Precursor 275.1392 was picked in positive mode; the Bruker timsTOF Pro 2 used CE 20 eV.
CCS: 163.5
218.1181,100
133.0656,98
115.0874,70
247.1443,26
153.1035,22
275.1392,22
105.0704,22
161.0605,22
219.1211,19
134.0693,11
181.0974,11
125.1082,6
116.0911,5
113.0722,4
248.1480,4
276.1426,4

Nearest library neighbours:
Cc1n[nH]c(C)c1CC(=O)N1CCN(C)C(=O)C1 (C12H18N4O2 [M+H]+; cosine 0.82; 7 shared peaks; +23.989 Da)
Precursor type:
[M+H]+
Predicted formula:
C15H18N2O3
Write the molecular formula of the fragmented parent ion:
C15H19N2O3+
Losses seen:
CO (carbon monoxide) to 247.1443
Report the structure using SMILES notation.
CC1CN(C(=O)C2(Oc3ccccc3)CC2)CC(=O)N1
